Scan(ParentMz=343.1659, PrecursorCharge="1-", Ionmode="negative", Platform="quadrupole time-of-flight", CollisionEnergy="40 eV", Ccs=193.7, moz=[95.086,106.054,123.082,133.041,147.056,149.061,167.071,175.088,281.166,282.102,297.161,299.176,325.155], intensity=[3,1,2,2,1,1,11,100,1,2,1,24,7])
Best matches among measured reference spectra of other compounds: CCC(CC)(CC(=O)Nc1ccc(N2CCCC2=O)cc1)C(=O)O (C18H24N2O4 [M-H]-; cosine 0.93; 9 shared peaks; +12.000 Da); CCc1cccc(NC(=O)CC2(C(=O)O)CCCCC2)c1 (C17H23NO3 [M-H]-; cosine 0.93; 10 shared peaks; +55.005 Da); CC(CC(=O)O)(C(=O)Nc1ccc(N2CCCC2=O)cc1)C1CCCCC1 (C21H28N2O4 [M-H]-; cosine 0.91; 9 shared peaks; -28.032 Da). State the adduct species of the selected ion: [M-H]-. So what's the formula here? C19H24N2O4. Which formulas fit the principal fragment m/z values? 325.155 C19H21N2O3-, 299.176 C18H23N2O2-, 175.088 C10H11N2O-, 167.071 C9H11O3-. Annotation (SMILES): O=C(CC1(C(=O)O)CCCCC1)Nc1ccc(N2CCCC2=O)cc1.
